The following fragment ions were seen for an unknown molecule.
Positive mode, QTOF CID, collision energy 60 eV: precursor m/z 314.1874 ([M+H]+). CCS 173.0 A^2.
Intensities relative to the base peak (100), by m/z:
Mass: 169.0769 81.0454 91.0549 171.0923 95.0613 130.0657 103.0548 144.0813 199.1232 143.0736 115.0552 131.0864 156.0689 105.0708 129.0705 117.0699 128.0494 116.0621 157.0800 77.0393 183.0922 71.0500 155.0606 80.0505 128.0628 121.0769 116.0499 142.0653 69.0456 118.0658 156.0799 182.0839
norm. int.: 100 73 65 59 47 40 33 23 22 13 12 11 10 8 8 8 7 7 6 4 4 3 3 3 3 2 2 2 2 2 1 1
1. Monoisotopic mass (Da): 313.1790
2. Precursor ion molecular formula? C18H24N3O2+
3. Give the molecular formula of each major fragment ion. 95.0613 C5H7N2+; 91.0549 C7H7+; 81.0454 C4H5N2+
4. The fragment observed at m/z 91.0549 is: C7H7+
5. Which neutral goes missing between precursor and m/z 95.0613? C13H17NO2
6. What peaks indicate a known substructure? 91.0549 = benzyl/tropylium; 77.0393 = phenyl
7. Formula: C18H23N3O2
8. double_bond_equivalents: 9
9. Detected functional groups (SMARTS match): amide, benzene ring, imidazole
10. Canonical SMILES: O=C(NCc1nccn1CCCc1ccccc1)C1CCCO1
